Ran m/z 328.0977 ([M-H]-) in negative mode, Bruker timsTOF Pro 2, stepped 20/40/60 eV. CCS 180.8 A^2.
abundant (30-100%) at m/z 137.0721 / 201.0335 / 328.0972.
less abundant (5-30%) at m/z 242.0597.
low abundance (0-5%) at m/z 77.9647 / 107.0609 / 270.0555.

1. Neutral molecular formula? C13H19N3O5S
2. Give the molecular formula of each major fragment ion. 270.0555 C10H12N3O4S-; 242.0597 C9H12N3O3S-; 201.0335 C7H9N2O3S-; 137.0721 C7H9N2O-
3. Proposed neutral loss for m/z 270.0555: C3H6O
4. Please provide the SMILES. C=C(C)CC(NS(=O)(=O)c1cnn(C2CCOC2)c1)C(=O)O
